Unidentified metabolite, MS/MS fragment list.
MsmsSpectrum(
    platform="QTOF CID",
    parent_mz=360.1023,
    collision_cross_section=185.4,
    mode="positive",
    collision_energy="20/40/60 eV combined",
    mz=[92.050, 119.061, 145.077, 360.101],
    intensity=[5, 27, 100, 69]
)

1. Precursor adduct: [M+H]+
2. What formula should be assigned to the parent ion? C17H18N3O4S+
3. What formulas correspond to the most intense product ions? 145.077 C9H9N2+, 119.061 C7H7N2+
4. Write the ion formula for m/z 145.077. C9H9N2+
5. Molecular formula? C17H17N3O4S
6. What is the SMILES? c1(CNS(=O)(=O)c2ccc3c(c2)OCCO3)cn2ccc(C)cc2n1
